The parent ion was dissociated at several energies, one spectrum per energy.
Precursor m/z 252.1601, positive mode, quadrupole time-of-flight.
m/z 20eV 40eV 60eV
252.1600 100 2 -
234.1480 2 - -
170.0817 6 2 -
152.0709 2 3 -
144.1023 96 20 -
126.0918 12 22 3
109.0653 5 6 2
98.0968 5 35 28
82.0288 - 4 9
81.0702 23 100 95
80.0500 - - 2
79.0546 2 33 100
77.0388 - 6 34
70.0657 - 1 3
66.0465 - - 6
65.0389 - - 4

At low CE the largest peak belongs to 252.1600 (C14H22NO3+); by high CE, 79.0546 (C6H7+) is largest.
1. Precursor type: [M+H]+
2. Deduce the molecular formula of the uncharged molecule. C14H21NO3
3. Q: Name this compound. 1-(cyclohex-3-ene-1-carbonyl)-6-methylpiperidine-3-carboxylic acid
4. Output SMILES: CC1CCC(C(=O)O)CN1C(=O)C1CC=CCC1
